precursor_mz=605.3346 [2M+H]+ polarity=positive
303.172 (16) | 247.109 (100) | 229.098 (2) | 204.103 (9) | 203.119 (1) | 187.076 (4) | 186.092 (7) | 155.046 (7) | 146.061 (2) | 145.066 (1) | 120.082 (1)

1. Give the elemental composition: C17H22N2O3
2. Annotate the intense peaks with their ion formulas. 303.172 C17H23N2O3+, 247.109 C13H15N2O3+, 204.103 C12H14NO2+, 186.092 C12H12NO+, 155.046 C6H7N2O3+
3. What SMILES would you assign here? Cc1ccc(C2NC(=O)NC(C)=C2C(=O)OC(C)(C)C)cc1
4. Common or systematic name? tert-butyl 6-methyl-4-(4-methylphenyl)-2-oxo-1,2,3,4-tetrahydropyrimidine-5-carboxylate
5. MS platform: Bruker timsTOF Pro 2
6. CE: 40 eV
7. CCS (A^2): 262.0
